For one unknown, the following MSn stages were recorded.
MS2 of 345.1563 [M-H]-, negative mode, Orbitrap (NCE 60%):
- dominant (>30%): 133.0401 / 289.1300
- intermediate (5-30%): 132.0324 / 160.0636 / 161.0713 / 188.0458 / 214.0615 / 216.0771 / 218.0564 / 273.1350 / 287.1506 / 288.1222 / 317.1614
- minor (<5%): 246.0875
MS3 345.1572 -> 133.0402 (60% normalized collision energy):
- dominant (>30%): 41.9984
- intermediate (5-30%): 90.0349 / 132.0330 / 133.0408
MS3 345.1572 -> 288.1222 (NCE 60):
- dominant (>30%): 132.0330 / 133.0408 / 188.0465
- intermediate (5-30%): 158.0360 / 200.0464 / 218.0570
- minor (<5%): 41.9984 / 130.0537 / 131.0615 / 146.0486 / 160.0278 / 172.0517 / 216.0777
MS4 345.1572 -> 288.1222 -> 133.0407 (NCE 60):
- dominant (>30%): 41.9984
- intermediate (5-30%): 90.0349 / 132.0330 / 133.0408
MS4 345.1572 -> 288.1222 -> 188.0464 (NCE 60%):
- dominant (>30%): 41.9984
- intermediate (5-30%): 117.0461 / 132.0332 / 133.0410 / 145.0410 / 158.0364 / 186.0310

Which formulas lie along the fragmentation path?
C17H21N4O4- -(C10H16N2O3)-> C7H5N2O-
Molecular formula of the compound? C17H22N4O4
Resolved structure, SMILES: CCn1c(=O)c(=O)[nH]c2cc(C(=O)NCC3CN(C)CCO3)ccc21
